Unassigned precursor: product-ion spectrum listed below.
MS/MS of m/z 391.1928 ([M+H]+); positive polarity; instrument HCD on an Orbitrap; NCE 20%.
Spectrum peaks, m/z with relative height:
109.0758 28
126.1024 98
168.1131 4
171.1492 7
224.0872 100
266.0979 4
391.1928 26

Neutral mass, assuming [M+H]+: 391.1928 - 1.0073 = 390.1855 Da.
Of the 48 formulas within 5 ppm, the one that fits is C23H23FN4O (-0.2 ppm, RDBE 14).
Sub-formulas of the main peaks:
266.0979 C17H13FNO+, loss of C6H11N3
224.0872 C15H11FN+, loss of C8H13N3O
168.1131 C8H14N3O+, loss of C15H10FN
126.1024 C6H12N3+, loss of C17H12FNO
109.0758 C6H9N2+, loss of C17H15FN2O
Annotated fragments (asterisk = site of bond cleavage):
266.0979 *C(=O)CCc1c(-c2ccccc2)[nH]c2ccc(F)cc12
224.0872 *Cc1c(-c2ccccc2)[nH]c2ccc(F)cc12
168.1131 *CC(=O)NCCc1cnn(C)c1
126.1024 *NCCc1cnn(C)c1
The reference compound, Cn1cc(CCNC(=O)CCc2c(-c3ccccc3)[nH]c3ccc(F)cc23)cn1, has the formula C23H23FN4O.
